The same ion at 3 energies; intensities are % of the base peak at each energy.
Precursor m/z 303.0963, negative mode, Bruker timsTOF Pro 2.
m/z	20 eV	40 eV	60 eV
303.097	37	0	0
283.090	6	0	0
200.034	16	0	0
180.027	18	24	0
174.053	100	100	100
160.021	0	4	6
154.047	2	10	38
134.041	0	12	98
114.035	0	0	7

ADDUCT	[M-H]-
FRAGMENTS	200.034 C9H5F3NO-; 180.027 C9H4F2NO-; 174.053 C8H7F3N-; 154.047 C8H6F2N-; 134.041 C8H5FN-
FORMULA	C13H15F3N2O3
SMILES	CN(CCO)C(=O)C(=O)Nc1cccc(CC(F)(F)F)c1
